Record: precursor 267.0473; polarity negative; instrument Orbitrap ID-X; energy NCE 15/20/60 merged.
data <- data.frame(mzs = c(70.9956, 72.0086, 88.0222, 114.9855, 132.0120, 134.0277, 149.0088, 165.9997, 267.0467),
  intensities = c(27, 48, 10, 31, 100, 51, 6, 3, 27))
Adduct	[M-H]-
Neutral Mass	268.0551
Formula	C8H16N2O4S2
Precursor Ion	C8H15N2O4S2-
Fragments	134.0277 C4H8NO2S-, 132.0120 C4H6NO2S-, 114.9855 C4H3O2S-, 72.0086 C2H2NO2-, 70.9956 C3H3S-
Rdbe	2
Smiles	NC(CCSSCCC(N)C(=O)O)C(=O)O
Main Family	Hominidae
